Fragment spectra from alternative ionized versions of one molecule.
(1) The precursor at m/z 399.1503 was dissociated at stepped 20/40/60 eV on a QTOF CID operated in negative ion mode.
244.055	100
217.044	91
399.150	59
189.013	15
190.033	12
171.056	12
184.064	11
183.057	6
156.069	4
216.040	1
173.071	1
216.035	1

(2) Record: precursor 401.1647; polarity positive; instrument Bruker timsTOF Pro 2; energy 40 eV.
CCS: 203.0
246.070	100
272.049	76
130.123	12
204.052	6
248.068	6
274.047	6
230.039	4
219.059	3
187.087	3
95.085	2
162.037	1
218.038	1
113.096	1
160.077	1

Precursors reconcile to 400.1576 from 399.1503 as [M-H]-; 400.1574 from 401.1647 as [M+H]+.
1. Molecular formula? C20H24N4O3S
2. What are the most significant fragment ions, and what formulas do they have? from the [M+H]+ precursor, 272.049 C13H10N3O2S+, 246.070 C12H12N3OS+, 230.039 C11H8N3OS+, 130.123 C7H16NO+
3. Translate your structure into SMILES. CC(CC1CCOC1)NC(=O)Nc1nc(-c2ccc3c(c2)CCC(=O)N3)cs1
